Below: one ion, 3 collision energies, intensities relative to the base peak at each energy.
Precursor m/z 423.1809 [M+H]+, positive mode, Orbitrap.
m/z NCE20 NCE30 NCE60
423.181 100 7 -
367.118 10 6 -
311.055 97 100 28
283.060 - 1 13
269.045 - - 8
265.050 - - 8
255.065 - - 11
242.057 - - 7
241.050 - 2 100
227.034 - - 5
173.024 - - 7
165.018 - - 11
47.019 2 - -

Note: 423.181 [C25H27O6+] is the top peak at low CE, replaced by 241.050 [C14H9O4+] once the energy is high.
1. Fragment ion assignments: 367.118 C21H19O6+, 311.055 C17H11O6+, 283.060 C16H11O5+, 255.065 C15H11O4+, 241.050 C14H9O4+
2. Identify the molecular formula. C25H26O6
3. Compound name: Mulberrin
4. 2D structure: CC(C)=CCc1c(-c2ccc(O)cc2O)oc2c(CC=C(C)C)c(O)cc(O)c2c1=O
